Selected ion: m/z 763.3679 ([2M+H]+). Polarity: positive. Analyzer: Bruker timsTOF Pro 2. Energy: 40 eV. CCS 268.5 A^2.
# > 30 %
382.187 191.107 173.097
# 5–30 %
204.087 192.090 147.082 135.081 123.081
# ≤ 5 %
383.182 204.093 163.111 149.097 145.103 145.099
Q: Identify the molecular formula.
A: C20H23N5O3
Q: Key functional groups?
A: amide, benzene ring, pyrimidine
Q: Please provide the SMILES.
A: Cc1ccc(CNC(=O)c2nc3nc(C)cc(C)n3n2)c(OC2CCOC2)c1
